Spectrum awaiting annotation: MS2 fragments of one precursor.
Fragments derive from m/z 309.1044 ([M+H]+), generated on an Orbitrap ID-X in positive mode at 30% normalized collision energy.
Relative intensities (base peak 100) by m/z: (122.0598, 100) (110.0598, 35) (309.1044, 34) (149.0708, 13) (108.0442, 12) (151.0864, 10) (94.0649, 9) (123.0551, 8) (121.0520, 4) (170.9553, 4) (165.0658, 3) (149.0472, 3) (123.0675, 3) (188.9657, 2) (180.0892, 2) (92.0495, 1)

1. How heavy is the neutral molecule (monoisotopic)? 308.0972
2. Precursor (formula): C15H15F2N2O3+
3. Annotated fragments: 149.0708 C8H9N2O+; 122.0598 C7H8NO+; 110.0598 C6H8NO+
4. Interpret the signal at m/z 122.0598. C7H8NO+
5. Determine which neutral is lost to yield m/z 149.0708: C7H6F2O2
6. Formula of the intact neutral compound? C15H14F2N2O3
7. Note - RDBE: 9
8. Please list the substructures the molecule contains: amide, methoxy, benzene ring, pyridine, aryl fluoride
9. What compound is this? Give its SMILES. COc1ncccc1CNC(=O)COc1ccc(F)c(F)c1
10. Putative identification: 2-(3,4-DIFLUOROPHENOXY)-N-[(2-METHOXYPYRIDIN-3-YL)METHYL]ACETAMIDE
